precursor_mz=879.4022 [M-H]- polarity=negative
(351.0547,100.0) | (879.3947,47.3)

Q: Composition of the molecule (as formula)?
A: C44H64O18
Q: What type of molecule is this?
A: Prenol lipids / Terpene glycosides
Q: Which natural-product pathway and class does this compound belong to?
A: Terpenoids > Triterpenoids
Q: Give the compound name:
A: 22-Acetoxyglycyrrhizin
Q: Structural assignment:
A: CC(=O)OC1CC(C)(C(=O)O)CC2C3=CC(=O)C4C5(C)CCC(OC6OC(C(=O)O)C(O)C(O)C6OC6OC(C(=O)O)C(O)C(O)C6O)C(C)(C)C5CCC4(C)C3(C)CCC12C
Q: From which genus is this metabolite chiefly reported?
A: Glycyrrhiza
Q: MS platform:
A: Orbitrap ID-X
Q: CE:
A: 20% (normalized)
